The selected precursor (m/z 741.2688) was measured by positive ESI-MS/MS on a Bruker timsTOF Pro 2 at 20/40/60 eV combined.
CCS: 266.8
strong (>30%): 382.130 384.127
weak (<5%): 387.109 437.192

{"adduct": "[2M+Na]+", "formula": "C19H22ClN3O2", "precursor_ion": "C38H44Cl2N6NaO4+"}
